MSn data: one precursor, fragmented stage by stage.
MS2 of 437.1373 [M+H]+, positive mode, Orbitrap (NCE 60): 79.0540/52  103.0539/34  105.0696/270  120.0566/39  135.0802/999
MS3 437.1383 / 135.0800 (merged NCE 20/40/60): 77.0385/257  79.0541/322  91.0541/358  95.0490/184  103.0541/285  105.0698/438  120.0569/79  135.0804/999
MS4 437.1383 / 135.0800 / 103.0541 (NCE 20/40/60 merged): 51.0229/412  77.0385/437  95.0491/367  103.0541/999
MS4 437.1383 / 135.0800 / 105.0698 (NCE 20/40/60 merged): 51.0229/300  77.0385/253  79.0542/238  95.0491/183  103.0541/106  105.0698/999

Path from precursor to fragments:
C23H22ClN4O3+, minus C14H11ClN4O2 gives C9H11O+, minus CH4O gives C8H7+
C23H22ClN4O3+, minus C14H11ClN4O2 gives C9H11O+, minus CH2O gives C8H9+
1. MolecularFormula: C23H21ClN4O3
2. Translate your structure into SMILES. COc1ccc(C(C)NC(=O)Cn2cccc2-c2nc(-c3cccc(Cl)c3)no2)cc1
